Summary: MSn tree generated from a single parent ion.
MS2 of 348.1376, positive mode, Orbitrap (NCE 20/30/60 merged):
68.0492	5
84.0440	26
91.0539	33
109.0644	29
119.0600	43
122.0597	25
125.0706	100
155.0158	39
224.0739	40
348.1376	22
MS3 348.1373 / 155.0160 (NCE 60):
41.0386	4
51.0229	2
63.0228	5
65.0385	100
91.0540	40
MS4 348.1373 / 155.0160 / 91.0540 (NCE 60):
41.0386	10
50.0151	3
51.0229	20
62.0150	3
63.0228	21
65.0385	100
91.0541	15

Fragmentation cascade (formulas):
C17H22N3O3S+, minus C10H15N3O gives C7H7O2S+, minus O2S gives C7H7+
1. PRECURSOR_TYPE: [M+H]+
2. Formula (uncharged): C17H21N3O3S
3. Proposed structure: Cc1ccc(S(=O)(=O)N2CCC(Oc3cc(C)nc(C)n3)C2)cc1
